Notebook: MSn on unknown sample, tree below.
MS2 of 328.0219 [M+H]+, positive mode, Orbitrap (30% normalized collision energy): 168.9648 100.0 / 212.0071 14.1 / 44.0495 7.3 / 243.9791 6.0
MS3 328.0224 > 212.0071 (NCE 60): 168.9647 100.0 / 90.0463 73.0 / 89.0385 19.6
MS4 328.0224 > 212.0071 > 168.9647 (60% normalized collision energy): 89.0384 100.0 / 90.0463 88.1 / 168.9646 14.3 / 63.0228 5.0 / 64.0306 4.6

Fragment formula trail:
C11H15BrN5S+ -(C2H4N4S)-> C9H11BrN+ -(C2H5N)-> C7H6Br+
{"formula": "C11H14BrN5S", "smiles": "Cn1nnnc1SCCNCc1ccc(Br)cc1", "name": "N-(4-bromobenzyl)-2-[(1-methyl-1H-tetrazol-5-yl)sulfanyl]ethanamine"}
